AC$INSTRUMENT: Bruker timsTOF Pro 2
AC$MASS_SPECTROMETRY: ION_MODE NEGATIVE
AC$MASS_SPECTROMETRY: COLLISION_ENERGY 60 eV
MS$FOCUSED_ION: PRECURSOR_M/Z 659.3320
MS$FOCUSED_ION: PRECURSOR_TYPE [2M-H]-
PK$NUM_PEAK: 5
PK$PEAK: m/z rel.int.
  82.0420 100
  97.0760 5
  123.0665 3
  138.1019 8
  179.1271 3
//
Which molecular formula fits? C17H22N4O3
What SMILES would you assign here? CC(C)Cn1ncnc1CN1CCOc2ccccc2C1C(=O)O
